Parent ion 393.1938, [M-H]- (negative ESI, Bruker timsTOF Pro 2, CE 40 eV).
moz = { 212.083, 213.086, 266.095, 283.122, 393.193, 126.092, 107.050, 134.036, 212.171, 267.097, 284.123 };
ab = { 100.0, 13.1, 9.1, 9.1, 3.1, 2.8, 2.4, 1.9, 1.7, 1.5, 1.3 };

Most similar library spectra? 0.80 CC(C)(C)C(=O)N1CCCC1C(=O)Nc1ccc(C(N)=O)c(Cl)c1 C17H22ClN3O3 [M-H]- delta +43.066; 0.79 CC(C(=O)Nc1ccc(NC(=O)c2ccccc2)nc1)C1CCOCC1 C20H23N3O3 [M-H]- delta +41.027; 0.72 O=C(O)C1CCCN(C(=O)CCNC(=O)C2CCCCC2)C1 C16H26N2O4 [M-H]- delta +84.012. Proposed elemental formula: C22H26N4O3. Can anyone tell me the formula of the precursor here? C22H25N4O3-. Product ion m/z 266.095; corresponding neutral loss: C7H13NO. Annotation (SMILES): O=C(CCNC(=O)C1CCCCC1)Nc1ccc(NC(=O)c2ccccc2)nc1.
